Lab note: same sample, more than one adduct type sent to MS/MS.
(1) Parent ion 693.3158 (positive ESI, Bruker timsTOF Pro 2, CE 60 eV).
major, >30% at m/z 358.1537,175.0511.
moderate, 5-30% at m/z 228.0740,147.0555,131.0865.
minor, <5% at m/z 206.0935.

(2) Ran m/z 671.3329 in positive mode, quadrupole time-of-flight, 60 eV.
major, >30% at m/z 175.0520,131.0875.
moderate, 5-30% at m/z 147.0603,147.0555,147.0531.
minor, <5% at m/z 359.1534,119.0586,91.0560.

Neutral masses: 335.1633 from 693.3158 as [2M+Na]+; 335.1628 from 671.3329 as [2M+H]+.
FORMULA	C20H21N3O2
FRAGMENTS	from the [2M+H]+ precursor, 175.0520 C9H7N2O2+, 147.0555 C8H7N2O+, 131.0875 C10H11+, 119.0586 C7H7N2+, 91.0560 C7H7+
SMILES	Cc1ccn(CC(=O)N(C)C2CCCc3ccccc32)c(=O)c1C#N
